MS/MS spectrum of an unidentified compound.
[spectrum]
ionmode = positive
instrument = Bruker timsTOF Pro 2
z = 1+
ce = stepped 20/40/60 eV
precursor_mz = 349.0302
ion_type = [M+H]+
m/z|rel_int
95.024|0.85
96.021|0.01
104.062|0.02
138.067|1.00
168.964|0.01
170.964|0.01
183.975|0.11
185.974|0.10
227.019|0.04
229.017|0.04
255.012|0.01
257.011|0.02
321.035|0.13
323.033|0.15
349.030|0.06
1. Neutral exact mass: 348.0222
2. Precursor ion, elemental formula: C14H14BrN4O2+
3. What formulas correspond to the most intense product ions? 321.035 C13H14BrN4O+; 138.067 C6H8N3O+; 95.024 C4H3N2O+
4. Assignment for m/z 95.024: C4H3N2O+
5. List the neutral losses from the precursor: CO (carbon monoxide) to 321.035
6. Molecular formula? C14H13BrN4O2
7. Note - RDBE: 10
8. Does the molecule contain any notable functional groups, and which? amide, lactam, benzene ring, piperazine, pyrazole, aryl bromide
9. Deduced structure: O=C1NCCN(C(=O)c2cn[nH]c2)C1c1ccccc1Br
